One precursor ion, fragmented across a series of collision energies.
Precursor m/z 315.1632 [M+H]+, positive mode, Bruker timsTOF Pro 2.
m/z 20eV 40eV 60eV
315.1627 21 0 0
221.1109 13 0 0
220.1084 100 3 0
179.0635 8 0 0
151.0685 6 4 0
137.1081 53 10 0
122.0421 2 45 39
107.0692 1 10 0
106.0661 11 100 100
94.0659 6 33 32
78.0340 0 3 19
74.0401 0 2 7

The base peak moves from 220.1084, C11H14N3O2+, at the lowest energy to 106.0661, C4H9FNO+, at the highest.
{"formula": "C14H20F2N4O2", "smiles": "FC(F)CN(C)C(=O)NCC(=O)N(C)CCc1ccccn1"}
